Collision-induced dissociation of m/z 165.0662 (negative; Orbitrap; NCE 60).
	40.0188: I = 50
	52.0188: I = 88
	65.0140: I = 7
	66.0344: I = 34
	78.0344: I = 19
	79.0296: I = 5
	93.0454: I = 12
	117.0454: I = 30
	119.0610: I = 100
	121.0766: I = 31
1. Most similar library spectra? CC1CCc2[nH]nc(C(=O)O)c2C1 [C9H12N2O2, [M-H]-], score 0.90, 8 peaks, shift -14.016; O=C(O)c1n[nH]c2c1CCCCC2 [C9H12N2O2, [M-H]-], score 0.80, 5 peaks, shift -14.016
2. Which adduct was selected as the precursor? [M-H]-
3. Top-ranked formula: C8H10N2O2
4. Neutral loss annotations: CO2 (carbon dioxide) to 121.0766, CH2O2 (formic acid (or H2O + CO)) to 119.0610
5. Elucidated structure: O=C(O)c1n[nH]c2c1CCCC2
6. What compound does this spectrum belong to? 4,5,6,7-Tetrahydro-1H-indazole-3-carboxylic acid
